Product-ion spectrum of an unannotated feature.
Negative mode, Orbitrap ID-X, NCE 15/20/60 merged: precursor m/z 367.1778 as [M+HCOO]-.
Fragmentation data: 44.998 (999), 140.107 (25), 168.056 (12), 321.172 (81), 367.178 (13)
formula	C19H22N4O
groups	amide; nitrile; benzene ring; pyridine; pyrrolidine
smiles	CC(C)(C)NC(=O)C1CCN(c2cc(C#N)c3ccccc3n2)C1
